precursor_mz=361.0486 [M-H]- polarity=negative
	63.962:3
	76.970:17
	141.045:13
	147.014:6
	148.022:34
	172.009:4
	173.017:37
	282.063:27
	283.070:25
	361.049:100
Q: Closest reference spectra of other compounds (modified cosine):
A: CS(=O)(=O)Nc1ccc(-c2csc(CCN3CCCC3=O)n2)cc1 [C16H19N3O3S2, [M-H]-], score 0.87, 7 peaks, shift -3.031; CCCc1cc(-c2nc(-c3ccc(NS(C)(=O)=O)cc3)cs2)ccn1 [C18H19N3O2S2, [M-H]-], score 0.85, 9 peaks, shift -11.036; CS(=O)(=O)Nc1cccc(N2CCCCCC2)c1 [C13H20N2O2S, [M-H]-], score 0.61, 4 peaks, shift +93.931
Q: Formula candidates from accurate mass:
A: C17H15FN2O2S2 (-0.1 ppm), C19H10F4O3 (-2.0 ppm), C18H11N4O3P (-2.8 ppm), C14H16F2N2O3S2 (-3.2 ppm); 79 CHNOPSFCl formulas within 5 ppm
Q: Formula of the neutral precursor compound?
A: C17H15FN2O2S2
Q: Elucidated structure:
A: CS(=O)(=O)Nc1ccc(-c2csc(Cc3ccc(F)cc3)n2)cc1
Q: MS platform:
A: Orbitrap ID-X
Q: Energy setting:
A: stepped or merged NCE 20/45/60
